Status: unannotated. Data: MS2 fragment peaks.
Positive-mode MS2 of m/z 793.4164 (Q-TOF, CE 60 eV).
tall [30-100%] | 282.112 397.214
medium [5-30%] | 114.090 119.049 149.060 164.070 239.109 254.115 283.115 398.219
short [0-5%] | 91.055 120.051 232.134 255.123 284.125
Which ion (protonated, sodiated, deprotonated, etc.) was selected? [2M+H]+
What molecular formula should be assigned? C23H28N2O4
What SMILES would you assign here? CC1CN(Cc2ccc(C(=O)NCc3ccc4c(c3)OCCO4)cc2)CC(C)O1
